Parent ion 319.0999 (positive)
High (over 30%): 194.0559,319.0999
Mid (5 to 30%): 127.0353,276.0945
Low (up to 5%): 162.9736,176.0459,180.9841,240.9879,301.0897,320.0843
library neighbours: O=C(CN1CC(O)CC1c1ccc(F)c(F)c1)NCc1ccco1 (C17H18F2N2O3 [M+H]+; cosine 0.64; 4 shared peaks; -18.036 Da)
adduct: [M+H]+
neutral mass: 318.0928
formula: C15H12F2N4O2
fragments: 176.0459 C8H6N3O2+; 127.0353 C7H5F2+
rdbe: 11
groups: amide, methoxy, benzene ring, imidazole, aryl fluoride
smiles: COc1ccc2nc(C(=O)NCc3cc(F)ccc3F)cn2n1
name: N-[(2,5-DIFLUOROPHENYL)METHYL]-6-METHOXYIMIDAZO[1,2-B]PYRIDAZINE-2-CARBOXAMIDE
instrument: Orbitrap ID-X
collision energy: 20% (normalized)
